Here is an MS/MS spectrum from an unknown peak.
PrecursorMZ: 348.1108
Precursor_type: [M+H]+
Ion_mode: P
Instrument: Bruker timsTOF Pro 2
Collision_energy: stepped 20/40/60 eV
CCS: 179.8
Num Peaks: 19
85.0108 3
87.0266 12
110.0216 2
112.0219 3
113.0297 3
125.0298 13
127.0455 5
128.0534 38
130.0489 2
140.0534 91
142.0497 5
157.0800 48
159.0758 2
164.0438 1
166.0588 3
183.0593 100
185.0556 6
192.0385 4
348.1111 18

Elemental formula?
C13H16F3N5OS
Identify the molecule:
3-[2-(5-ethyl-1,3-thiazol-2-yl)ethyl]-1-[1-(2,2,2-trifluoroethyl)-1H-pyrazol-4-yl]urea
Connectivity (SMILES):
CCc1cnc(CCNC(=O)Nc2cnn(CC(F)(F)F)c2)s1
